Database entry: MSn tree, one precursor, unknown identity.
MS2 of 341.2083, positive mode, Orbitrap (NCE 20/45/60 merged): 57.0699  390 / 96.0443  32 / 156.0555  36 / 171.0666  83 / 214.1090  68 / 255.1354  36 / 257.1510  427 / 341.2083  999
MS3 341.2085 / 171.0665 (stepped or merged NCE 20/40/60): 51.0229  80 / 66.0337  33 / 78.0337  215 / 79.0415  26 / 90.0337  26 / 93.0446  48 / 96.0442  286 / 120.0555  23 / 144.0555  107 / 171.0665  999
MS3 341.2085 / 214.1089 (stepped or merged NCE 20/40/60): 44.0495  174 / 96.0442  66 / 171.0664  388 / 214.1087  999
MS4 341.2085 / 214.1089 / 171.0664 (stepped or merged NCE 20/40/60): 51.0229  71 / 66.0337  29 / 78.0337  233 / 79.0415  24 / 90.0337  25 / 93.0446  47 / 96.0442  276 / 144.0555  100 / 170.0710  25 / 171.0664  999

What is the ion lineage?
C18H25N6O+, minus C9H18N2O gives C9H7N4+
C18H25N6O+, minus C7H13NO gives C11H12N5+, minus C2H5N gives C9H7N4+
1. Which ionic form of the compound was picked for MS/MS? [M+H]+
2. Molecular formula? C18H24N6O
3. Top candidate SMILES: CC(C)(C)C(=O)N1CCN(c2ccc(Nc3ccccn3)nn2)CC1
